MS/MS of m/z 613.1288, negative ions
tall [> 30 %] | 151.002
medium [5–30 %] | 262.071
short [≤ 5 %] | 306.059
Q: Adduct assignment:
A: [2M-H]-
Q: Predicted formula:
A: C15H14FNO3S
Q: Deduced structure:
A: c1(C(=O)N2CCCC(C(=O)O)C2)cc2cc(F)ccc2s1
Q: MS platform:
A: Bruker timsTOF Pro 2
Q: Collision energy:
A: 60 eV
Q: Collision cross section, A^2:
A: 245.0
